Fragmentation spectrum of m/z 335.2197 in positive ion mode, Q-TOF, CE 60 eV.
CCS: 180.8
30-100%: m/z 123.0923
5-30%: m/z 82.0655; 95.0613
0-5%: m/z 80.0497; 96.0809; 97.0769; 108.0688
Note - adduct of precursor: [M+H]+. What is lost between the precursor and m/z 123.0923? C9H16N4O2. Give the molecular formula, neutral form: C16H26N6O2. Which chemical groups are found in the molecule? methoxy; tertiary amine; pyrrolidine; pyrazole. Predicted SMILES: CCc1nn(C)cc1CN1CC(OC)CC1c1n[nH]c(=O)n1CC.
